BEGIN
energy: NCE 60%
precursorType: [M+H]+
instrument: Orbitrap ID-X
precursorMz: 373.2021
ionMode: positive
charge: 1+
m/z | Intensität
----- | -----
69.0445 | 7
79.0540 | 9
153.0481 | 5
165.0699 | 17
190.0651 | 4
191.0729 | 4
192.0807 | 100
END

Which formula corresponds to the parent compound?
C23H24N4O
Groups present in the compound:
alcohol, secondary amine, nitrile, benzene ring, pyrazole
Annotation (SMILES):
N#Cc1ccccc1-c1ccc(CNC2CC(Cn3cccn3)CC2O)cc1
